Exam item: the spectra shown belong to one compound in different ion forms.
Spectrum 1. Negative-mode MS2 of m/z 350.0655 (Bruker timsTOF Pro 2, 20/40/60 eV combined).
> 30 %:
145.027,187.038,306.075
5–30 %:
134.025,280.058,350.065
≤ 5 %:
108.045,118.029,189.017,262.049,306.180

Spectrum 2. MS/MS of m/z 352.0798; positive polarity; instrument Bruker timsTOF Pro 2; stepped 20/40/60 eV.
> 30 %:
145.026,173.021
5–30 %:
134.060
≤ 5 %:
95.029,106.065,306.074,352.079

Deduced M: 351.0728 from 350.0655 as [M-H]-; 351.0725 from 352.0798 as [M+H]+.
FORMULA	C17H12F3NO4
FRAGMENTS	from the [M+H]+ precursor, 173.021 C8H4F3O+, 145.026 C7H4F3+, 134.060 C8H8NO+
SMILES	O=C(O)C1CN(C(=O)c2cccc(C(F)(F)F)c2)c2ccccc2O1
NAME	4-[3-(trifluoromethyl)benzoyl]-3,4-dihydro-2H-1,4-benzoxazine-2-carboxylic acid
